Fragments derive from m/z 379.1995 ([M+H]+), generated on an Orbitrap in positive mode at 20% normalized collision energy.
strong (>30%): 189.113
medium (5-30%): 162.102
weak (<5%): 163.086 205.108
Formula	C19H22N8O
Groups	amide, benzene ring, piperidine
Name	2-[5-(4-methylphenyl)-2H-1,2,3,4-tetrazol-2-yl]-N-[1-(pyridazin-3-yl)piperidin-3-yl]acetamide
Smiles	Cc1ccc(-c2nnn(CC(=O)NC3CCCN(c4cccnn4)C3)n2)cc1
